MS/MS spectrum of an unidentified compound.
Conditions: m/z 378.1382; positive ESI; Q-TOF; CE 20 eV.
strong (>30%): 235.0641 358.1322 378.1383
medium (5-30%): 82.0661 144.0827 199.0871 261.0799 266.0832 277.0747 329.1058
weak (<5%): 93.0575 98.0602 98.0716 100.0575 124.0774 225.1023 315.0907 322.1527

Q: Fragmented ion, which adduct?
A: [M+H]+
Q: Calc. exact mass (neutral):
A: 377.1306
Q: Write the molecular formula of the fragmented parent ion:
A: C19H22ClFN3O2+
Q: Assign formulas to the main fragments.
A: 358.1322 C19H21ClN3O2+; 144.0827 C7H11FNO+; 82.0661 C5H8N+
Q: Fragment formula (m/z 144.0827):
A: C7H11FNO+
Q: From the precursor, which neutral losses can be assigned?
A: FH (hydrogen fluoride) to 358.1322
Q: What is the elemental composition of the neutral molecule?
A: C19H21ClFN3O2
Q: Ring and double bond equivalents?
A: 10
Q: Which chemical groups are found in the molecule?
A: amide, secondary amine, benzene ring, pyridine, piperidine, aryl chloride
Q: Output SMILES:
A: O=C(CC1CCNCC1F)Nc1ccc(OCc2cccnc2)c(Cl)c1
Q: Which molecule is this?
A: N-{3-chloro-4-[(pyridin-3-yl)methoxy]phenyl}-2-(3-fluoropiperidin-4-yl)acetamide
